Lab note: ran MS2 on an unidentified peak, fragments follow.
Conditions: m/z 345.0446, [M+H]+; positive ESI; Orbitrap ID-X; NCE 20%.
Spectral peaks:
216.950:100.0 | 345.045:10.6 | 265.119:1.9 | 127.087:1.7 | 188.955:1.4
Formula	C13H17BrN2O4
Smiles	COC(=O)c1cc(Br)oc1CN1CCN(C(C)=O)CC1
